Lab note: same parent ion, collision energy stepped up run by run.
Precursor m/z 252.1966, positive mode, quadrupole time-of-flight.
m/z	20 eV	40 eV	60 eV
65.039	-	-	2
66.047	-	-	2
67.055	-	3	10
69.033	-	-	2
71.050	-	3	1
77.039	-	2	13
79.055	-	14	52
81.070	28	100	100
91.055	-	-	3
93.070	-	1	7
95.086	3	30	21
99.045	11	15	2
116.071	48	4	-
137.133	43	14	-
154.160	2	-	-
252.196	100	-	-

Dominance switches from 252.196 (C15H26NO2+) to 81.070 (C6H9+) across the collision energy range.
How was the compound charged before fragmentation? [M+H]+. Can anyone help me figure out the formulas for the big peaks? 137.133 C10H17+, 116.071 C5H10NO2+, 99.045 C5H7O2+, 95.086 C7H11+, 81.070 C6H9+, 79.055 C6H7+, 67.055 C5H7+. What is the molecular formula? C15H25NO2. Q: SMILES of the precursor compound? CC1(C)C2CCC1(C)C(NC(=O)C1CCOC1)C2.
